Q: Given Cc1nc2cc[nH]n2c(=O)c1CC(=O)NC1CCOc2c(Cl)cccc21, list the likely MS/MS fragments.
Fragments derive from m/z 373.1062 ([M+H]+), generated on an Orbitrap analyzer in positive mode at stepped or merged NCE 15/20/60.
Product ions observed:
abundant [above 30% of base peak]: 139.030; 162.066; 167.026; 190.061; 207.088 | less abundant [5-30%]: 103.054; 132.057; 134.060 | low abundance [below 5%]: 79.054; 95.049; 106.065; 131.049
